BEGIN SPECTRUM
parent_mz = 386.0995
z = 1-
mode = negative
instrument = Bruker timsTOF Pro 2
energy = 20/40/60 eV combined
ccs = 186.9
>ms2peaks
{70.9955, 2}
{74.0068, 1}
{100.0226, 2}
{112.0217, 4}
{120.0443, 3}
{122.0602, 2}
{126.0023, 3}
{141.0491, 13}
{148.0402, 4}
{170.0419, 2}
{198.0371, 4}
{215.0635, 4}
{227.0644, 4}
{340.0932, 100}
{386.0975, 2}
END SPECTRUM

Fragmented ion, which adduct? [M+HCOO]-. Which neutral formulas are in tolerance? C15H17F2N3O2S (+1.0 ppm), C11H20ClN3O7 (+6.8 ppm), C19H17FNO2P (+9.4 ppm); 80 CHNOPSFCl formulas within 10 ppm. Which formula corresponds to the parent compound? C15H17F2N3O2S. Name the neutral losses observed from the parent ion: CH2O2 (formic acid from the adduct) to 340.0932. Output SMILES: Cc1nc(C)c(CNC(=O)NCc2cccc(OC(F)F)c2)s1. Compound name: 1-{[3-(difluoromethoxy)phenyl]methyl}-3-[(2,4-dimethyl-1,3-thiazol-5-yl)methyl]urea.
